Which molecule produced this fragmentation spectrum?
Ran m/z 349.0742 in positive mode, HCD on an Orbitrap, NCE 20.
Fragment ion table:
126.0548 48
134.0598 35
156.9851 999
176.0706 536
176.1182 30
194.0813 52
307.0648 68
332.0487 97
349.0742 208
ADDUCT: [M+H]+
FORMULA: C17H14ClFN2O3
RDBE: 11
GROUPS: amide; benzene ring; furan; aryl fluoride; aryl chloride
SMILES: Cc1noc(C)c1-c1ccc(CNC(=O)c2c(F)cccc2Cl)o1
